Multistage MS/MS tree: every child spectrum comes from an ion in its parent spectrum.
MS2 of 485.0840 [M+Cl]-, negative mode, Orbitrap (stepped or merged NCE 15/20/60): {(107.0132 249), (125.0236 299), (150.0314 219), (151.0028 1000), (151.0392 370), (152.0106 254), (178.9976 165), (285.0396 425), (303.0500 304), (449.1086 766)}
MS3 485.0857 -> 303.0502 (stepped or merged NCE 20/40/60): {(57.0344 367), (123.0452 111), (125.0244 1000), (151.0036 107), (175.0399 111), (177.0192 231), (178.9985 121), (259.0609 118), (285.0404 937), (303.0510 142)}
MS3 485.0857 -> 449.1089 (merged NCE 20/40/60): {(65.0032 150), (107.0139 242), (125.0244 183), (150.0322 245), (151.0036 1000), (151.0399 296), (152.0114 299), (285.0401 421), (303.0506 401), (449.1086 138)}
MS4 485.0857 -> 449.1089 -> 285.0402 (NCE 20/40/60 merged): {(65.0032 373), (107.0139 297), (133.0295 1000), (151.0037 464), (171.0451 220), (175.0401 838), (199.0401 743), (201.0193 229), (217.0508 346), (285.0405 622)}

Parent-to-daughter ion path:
C21H22ClO11- -(C6H11ClO4)-> C15H11O7-
C21H22ClO11- -(ClH)-> C21H21O11- -(C6H12O5)-> C15H9O6-
FORMULA	C21H22O11
SMILES	CC1OC(OC2C(=O)c3c(O)cc(O)cc3OC2c2ccc(O)c(O)c2)C(O)C(O)C1O
REPORTED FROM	Smilax glabra, Vitis vinifera, Hypericum perforatum, Engelhardia roxburghiana and others
